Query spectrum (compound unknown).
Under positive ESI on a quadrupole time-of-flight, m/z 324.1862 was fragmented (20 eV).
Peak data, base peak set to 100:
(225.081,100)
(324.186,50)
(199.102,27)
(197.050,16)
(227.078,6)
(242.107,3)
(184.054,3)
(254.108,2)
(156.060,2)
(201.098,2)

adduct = [M+H]+
formula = C15H25N5OS
rdbe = 6
groups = aniline nitrogen; urea
smiles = CCCC1CC1NC(=O)N1CCCN(c2nc(C)ns2)CC1
